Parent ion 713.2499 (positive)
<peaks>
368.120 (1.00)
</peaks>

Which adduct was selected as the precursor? [2M+Na]+
Empirical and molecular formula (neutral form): C15H18F3N3O3
Instrument: Bruker timsTOF Pro 2
Which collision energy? 40 eV
Collision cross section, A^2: 247.4
